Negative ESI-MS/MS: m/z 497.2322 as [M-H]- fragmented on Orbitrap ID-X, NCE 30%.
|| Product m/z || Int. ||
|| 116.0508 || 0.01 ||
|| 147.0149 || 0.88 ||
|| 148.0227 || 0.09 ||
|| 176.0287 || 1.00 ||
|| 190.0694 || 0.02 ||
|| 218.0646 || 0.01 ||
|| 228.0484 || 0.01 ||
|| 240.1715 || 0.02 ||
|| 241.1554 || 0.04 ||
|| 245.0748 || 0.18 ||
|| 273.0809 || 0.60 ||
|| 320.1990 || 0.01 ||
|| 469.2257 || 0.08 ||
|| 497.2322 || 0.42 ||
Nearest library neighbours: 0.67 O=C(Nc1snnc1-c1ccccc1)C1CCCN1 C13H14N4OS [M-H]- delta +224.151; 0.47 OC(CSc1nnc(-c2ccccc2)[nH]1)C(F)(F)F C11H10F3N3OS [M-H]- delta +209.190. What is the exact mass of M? 498.2413. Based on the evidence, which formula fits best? C25H34N6O3S. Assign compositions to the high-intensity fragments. 273.0809 C13H13N4OS-, 245.0748 C13H13N2OS-, 176.0287 C8H6N3S-. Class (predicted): Amino acids, peptides, and analogues. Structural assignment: CNC(C)C(=O)NC(C(=O)N1CCCC1C(=O)Nc1snnc1-c1ccccc1)C1CCCCC1.
